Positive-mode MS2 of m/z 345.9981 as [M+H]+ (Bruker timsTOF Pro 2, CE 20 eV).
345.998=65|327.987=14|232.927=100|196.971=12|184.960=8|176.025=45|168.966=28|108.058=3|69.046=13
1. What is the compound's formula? C10H12BrN5O2S
2. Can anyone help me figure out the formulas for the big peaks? 232.927 C7H6BrO2S+; 176.025 C3H6N5O2S+; 168.966 C7H6Br+
3. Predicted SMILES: Cc1ccc(S(=O)(=O)NCc2nnn(C)n2)c(Br)c1
